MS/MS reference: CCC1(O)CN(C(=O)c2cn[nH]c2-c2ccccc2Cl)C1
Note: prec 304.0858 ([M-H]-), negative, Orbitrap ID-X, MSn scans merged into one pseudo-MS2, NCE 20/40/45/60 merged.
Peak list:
304.0859, 1.000
169.0406, 0.351
196.0516, 0.136
41.9983, 0.107
232.0281, 0.096
177.0224, 0.084
65.9984, 0.076
102.0350, 0.050
184.0516, 0.048
64.0066, 0.030
